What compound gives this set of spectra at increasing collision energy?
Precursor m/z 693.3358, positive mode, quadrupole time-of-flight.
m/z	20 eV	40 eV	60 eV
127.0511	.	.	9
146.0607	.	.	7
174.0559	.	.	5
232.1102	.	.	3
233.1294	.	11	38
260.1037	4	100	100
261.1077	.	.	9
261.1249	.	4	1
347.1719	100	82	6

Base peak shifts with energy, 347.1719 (C17H23N4O4+) first, then 260.1037 (C13H14N3O3+) at the top of the ramp.
Q: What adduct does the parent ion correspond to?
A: [2M+H]+
Q: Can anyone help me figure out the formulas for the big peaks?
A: 347.1719 C17H23N4O4+, 260.1037 C13H14N3O3+, 233.1294 C13H17N2O2+
Q: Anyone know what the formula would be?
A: C17H22N4O4
Q: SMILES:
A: Cc1ccc(C(=O)N2CCOCC2)cc1NCC(=O)N1CCNC1=O
Q: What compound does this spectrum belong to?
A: 1-(2-{[2-methyl-5-(morpholine-4-carbonyl)phenyl]amino}acetyl)imidazolidin-2-one
